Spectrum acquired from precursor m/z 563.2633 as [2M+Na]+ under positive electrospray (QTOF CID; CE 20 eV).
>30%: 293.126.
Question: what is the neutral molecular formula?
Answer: C16H18N2O2
